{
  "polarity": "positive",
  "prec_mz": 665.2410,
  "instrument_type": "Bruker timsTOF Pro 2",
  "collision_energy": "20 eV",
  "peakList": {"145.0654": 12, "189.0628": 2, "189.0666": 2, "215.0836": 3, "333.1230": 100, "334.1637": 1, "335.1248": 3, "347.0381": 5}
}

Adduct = [2M+H]+
Neutral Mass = 332.1161
Formula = C20H16N2O3
Groups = amide, benzene ring, pyridine, furan
Smiles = CC(NC(=O)c1c[nH]c(=O)c2ccccc12)c1cc2ccccc2o1
